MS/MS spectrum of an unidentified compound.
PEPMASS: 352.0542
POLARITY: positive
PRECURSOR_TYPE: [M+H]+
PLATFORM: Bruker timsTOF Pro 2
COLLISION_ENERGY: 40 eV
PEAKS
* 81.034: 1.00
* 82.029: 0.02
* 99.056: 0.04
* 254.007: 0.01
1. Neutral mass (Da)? 351.0460
2. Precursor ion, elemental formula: C13H14N5O3S2+
3. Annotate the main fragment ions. 99.056 C4H7N2O+, 81.034 C5H5O+
4. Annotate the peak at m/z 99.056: C4H7N2O+
5. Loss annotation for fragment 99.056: C9H7N3O2S2
6. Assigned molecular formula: C13H13N5O3S2
7. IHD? 10
8. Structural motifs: amide; thioether; furan
9. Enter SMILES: Cc1cc(NC(=O)CSc2nnc(NCc3ccco3)s2)on1
